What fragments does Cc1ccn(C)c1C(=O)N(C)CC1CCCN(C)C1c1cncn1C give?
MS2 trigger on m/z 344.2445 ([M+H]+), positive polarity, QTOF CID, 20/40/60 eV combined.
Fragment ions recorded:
above 30% of base peak: 110.097 [C7H12N+], 122.061 [C7H8NO+], 192.150 [C11H18N3+], 344.245 [C19H30N5O+]
5-30%: 83.062 [C4H7N2+], 94.066 [C6H8N+], 135.092 [C8H11N2+], 161.108 [C10H13N2+], 313.203 [C18H25N4O+]
below 5%: 77.040 [C6H5+], 95.062 [C5H7N2+], 108.082 [C7H10N+]
